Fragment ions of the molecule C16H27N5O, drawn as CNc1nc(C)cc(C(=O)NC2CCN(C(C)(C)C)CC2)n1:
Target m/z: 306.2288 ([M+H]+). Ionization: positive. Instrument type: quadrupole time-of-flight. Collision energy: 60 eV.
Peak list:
m/z 78.035 (3)(C5H4N+)  81.046 (30)  82.066 (2)(C5H8N+)  84.082 (18)(C5H10N+)  95.061 (100)(C5H7N2+)  105.046 (3)(C6H5N2+)  122.072 (96)(C6H8N3+)  149.083 (4)(C7H9N4+)  167.095 (2).
